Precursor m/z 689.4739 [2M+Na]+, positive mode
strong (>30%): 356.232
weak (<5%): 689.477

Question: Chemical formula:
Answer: C19H31N3O2
Question: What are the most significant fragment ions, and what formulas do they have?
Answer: 356.232 C19H31N3NaO2+
Question: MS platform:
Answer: Bruker timsTOF Pro 2
Question: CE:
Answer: 20/40/60 eV combined
Question: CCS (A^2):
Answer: 277.5
